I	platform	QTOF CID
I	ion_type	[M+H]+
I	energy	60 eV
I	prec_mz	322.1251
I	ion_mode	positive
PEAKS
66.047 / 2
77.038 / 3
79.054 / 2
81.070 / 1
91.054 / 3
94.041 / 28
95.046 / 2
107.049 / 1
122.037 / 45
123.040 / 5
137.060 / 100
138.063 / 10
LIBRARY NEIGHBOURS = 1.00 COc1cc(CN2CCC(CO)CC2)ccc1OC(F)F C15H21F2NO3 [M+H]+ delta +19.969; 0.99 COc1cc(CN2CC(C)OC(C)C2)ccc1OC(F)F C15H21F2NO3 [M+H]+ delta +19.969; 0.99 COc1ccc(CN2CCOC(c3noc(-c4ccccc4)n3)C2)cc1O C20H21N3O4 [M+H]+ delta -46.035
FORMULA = C17H17F2NO3
FRAGMENTS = 122.037 C7H6O2+; 94.041 C6H6O+; 77.038 C6H5+
SMILES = FC(F)Oc1ccc(CN2CCOc3ccccc32)cc1OC
NAME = 4-{[4-(difluoromethoxy)-3-methoxyphenyl]methyl}-3,4-dihydro-2H-1,4-benzoxazine
